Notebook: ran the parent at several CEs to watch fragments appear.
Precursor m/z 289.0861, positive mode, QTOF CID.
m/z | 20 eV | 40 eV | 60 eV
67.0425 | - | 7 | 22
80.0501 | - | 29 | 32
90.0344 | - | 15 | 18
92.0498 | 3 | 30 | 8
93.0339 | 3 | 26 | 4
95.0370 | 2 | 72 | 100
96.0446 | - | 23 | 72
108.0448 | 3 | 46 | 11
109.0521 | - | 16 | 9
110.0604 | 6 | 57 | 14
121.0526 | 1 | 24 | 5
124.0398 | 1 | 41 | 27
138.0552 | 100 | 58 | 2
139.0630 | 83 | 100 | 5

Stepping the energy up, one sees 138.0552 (C7H8NO2+) lose its lead to 95.0370 (C5H5NO+).
Q: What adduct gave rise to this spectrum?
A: [M+H]+
Q: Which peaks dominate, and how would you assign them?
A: 139.0630 C7H9NO2+, 138.0552 C7H8NO2+, 124.0398 C6H6NO2+, 121.0526 C7H7NO+, 110.0604 C6H8NO+, 109.0521 C6H7NO+, 108.0448 C6H6NO+, 96.0446 C5H6NO+
Q: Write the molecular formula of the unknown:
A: C11H16N2O5S
Q: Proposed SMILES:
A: COc1cccc(NS(=O)(=O)N2CCOCC2)c1O
